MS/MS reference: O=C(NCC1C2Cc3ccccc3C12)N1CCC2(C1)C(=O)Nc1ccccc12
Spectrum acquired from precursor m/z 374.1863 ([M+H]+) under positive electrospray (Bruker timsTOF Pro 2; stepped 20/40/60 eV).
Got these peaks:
-----
(172.076, 100) (C11H10NO+)
(143.086, 64) (C11H11+)
(215.082, 49) (C12H11N2O2+)
(128.063, 49) (C10H8+)
(189.103, 47) (C11H13N2O+)
(154.066, 43) (C11H8N+)
(160.076, 21) (C10H10NO+)
(127.055, 19) (C10H7+)
(374.187, 14) (C23H24N3O2+)
(158.097, 10) (C11H12N+)
(115.055, 8) (C9H7+)
(186.092, 8) (C12H12NO+)
(232.109, 7) (C12H14N3O2+)
(132.081, 6) (C9H10N+)
(142.067, 6) (C10H8N+)
(132.045, 6) (C8H6NO+)
-----
CCS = 195.7
